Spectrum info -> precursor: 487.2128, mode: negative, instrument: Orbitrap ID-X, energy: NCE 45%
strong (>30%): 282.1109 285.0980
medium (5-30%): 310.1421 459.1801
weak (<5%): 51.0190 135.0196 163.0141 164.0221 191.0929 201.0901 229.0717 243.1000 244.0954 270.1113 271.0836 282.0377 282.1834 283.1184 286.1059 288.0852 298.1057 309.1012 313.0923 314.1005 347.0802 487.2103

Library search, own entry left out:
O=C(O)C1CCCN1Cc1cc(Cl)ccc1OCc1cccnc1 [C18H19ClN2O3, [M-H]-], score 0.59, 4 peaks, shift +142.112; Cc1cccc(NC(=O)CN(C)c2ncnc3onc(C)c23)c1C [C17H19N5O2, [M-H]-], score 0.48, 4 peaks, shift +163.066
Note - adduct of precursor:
[M-H]-
Formulas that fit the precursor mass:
C23H32N6O4S (-1.0 ppm), C25H39Cl2FN2S (+1.2 ppm), C18H36N2O13 (-3.4 ppm), C25H33ClF4N2O (-3.4 ppm); 124 CHNOPSFCl formulas within 5 ppm
Which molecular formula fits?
C23H32N6O4S
Can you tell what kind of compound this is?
Benzenesulfonamides
What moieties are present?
tertiary amine; sulfonamide; benzene ring; piperazine; imidazole
Proposed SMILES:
CCCc1nc(C)c2c(=O)nc(-c3cc(S(=O)(=O)N4CCN(CC)CC4)ccc3OCC)[nH]n12
